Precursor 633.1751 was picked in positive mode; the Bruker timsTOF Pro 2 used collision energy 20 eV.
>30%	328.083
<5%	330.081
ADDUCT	[2M+Na]+
FORMULA	C15H16ClN3O2
